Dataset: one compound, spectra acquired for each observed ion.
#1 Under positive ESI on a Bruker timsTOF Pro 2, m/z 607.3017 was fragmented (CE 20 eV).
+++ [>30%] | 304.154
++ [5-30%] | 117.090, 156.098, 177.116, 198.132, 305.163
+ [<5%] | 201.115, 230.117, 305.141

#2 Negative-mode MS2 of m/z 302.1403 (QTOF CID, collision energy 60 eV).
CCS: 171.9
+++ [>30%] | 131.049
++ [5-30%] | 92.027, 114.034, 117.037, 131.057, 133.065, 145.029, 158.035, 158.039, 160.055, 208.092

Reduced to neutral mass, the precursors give 303.1472 from 607.3017 as [2M+H]+; 303.1476 from 302.1403 as [M-H]-.
{"formula": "C17H21NO4", "fragments": "from the [2M+H]+ precursor, 304.154 C17H22NO4+, 201.115 C13H15NO+, 177.116 C11H15NO+, 117.090 C6H13O2+", "smiles": "COc1cccc(C2CC2C(=O)N2CCC(C)(C(=O)O)C2)c1"}
